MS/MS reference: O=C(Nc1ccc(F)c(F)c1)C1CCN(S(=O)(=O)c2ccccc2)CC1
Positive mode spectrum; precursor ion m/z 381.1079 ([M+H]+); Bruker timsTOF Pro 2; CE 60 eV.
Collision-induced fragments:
DOMINANT (>30%) at m/z 77.0391 [C6H5+].
INTERMEDIATE (5-30%) at m/z 82.0656 [C5H8N+] 141.0009 [C6H5O2S+].
Collision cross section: 184.3
